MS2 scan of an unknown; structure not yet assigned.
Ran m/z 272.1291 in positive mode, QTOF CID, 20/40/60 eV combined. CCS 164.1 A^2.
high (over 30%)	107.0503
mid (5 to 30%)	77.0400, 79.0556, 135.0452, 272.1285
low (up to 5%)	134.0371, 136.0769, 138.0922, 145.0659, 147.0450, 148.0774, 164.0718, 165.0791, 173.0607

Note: [M+H]+ assumed; M = 272.1291 - 1.0073 = 271.1218 Da.
21 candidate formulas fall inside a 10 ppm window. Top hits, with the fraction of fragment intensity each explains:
C9H17N7OS +1.1 ppm, 100%
C16H17NO3 +3.6 ppm, 100%
C10H18N5O2P +7.4 ppm, 100%
Parsimony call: C16H17NO3 (+3.6 ppm, RDBE 9) beats C9H17N7OS, which covers the fragments equally but needs more heteroatom kinds.
Key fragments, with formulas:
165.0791 C9H11NO2+, loss of C7H7O
135.0452 C8H7O2+, loss of C8H11NO
107.0503 C7H7O+, loss of C9H11NO2
79.0556 C6H7+, loss of C10H11NO3
77.0400 C6H5+, loss of C10H13NO3; phenyl
Substructures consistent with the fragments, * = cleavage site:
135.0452 *C(=O)C1CC1c1ccco1
79.0556 *c1cccc(*)c1
77.0400 *c1cccc(*)c1
Annotation: CN(Cc1cccc(O)c1)C(=O)C1CC1c1ccco1, C16H17NO3
